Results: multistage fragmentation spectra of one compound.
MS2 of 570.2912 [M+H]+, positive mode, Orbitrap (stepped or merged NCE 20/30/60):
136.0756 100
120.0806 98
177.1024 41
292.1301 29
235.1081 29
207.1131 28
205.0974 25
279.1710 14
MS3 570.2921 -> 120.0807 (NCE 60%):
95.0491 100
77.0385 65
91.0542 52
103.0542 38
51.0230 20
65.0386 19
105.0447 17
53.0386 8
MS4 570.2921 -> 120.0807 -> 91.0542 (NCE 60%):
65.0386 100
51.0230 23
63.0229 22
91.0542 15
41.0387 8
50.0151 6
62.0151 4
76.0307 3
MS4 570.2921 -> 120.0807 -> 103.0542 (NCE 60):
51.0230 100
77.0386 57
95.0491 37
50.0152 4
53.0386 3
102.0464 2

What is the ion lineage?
C29H40N5O7+ -(C21H30N4O7)-> C8H10N+ -(CH3N)-> C7H7+
C29H40N5O7+ -(C21H30N4O7)-> C8H10N+ -(H3N)-> C8H7+
1. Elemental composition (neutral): C29H39N5O7
2. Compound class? Amino acids, peptides, and analogues
3. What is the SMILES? CC(C)CC(NC(=O)C(Cc1ccccc1)NC(=O)CNC(=O)C(C)NC(=O)C(N)Cc1ccc(O)cc1)C(=O)O
4. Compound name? DADLE
